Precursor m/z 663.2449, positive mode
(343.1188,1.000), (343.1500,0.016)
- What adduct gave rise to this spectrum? [2M+Na]+
- Monoisotopic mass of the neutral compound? 320.1285
- Deduce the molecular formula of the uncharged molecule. C15H17FN4O3
- Instrument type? Bruker timsTOF Pro 2
- Energy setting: 40 eV
- Collision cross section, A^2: 234.6
